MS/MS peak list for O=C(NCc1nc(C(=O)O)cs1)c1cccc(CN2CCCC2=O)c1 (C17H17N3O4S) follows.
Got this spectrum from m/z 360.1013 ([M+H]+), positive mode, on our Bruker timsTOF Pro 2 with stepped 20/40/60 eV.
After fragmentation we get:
202.0872	100
119.0495	64
91.0543	19
360.1016	19
342.0903	8
98.0604	7
174.0911	5
146.0961	3
129.0705	2
118.0660	2
